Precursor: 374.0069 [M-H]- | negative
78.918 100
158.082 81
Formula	C14H18BrNO4S
Fragments	158.082 C7H12NO3-, 78.918 Br-
Groups	carboxylic acid; amide; thiophene; aryl bromide
Smiles	CC(C(=O)N(CC(=O)O)C1CCOCC1)c1ccc(Br)s1
Instrument	Bruker timsTOF Pro 2
Collision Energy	60 eV
Ccs	182.4
